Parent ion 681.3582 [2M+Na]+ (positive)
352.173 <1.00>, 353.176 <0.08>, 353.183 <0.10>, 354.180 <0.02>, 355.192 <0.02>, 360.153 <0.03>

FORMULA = C17H23N5O2
PRECURSOR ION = C34H46N10NaO4+
INSTRUMENT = Bruker timsTOF Pro 2
COLLISION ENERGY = 20 eV
CCS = 259.2
